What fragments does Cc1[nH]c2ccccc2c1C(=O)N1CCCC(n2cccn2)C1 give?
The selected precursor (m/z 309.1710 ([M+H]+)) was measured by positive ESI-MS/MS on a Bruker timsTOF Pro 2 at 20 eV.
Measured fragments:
>30%: 152.119 [C8H14N3+] 158.061 [C10H8NO+] | 5-30%: 84.081 [C5H10N+] 309.172 [C18H21N4O+]
CCS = 168.4
